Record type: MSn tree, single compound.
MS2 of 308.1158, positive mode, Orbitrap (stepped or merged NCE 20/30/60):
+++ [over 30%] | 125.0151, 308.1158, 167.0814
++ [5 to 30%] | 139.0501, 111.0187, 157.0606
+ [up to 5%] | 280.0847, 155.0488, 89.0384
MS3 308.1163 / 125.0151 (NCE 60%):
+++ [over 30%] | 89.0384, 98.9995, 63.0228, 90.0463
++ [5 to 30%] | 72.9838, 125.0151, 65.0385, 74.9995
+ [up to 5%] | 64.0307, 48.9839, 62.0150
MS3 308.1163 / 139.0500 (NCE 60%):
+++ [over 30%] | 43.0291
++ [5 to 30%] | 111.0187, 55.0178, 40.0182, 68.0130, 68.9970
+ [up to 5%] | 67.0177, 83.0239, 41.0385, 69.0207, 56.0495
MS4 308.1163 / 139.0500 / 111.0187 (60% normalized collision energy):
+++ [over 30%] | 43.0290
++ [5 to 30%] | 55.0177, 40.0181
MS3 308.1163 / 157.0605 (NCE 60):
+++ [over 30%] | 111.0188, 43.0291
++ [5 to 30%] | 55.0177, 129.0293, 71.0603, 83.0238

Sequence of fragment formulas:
C15H19ClN3O2+, minus C8H13N3O2 gives C7H6Cl+
C15H19ClN3O2+, minus C9H12ClN gives C6H7N2O2+, minus C2H4 gives C4H3N2O2+
Adduct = [M+H]+
Formula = C15H18ClN3O2
Smiles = Clc1ccc(CNC(=O)c2cn(CC)nc2OCC)cc1
